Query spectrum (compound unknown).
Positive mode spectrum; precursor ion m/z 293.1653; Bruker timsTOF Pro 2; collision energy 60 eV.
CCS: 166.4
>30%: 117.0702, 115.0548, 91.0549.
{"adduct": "[M+H-H2O]+", "diagnostic_ions": "91.0549 = benzyl/tropylium", "formula": "C19H22N2O2", "rdbe": "10", "smiles": "CC#Cc1ccc(COC(=O)CCc2c(C)nn(C)c2C)cc1"}
